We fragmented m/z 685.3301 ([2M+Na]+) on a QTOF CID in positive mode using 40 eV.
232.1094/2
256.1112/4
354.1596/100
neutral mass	331.1696
formula	C18H22FN3O2
smiles	CC(C)(NC(=O)C1CCC1c1ccc(F)cc1)c1noc(CC)n1
name	N-[2-(5-ethyl-1,2,4-oxadiazol-3-yl)propan-2-yl]-2-(4-fluorophenyl)cyclobutane-1-carboxamide
